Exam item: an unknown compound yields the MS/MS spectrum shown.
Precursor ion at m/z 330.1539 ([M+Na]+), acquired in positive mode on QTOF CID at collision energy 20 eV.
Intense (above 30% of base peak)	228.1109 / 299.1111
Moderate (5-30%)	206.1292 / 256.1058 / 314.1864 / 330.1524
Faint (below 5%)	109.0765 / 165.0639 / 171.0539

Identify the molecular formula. C14H21N5O3
Structure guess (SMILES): CNC(=O)NC(=O)C(C)N(C)CC(=O)Nc1cccc(C)n1
Which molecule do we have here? 2-[methyl({1-[(methylcarbamoyl)amino]-1-oxopropan-2-yl})amino]-N-(6-methylpyridin-2-yl)acetamide
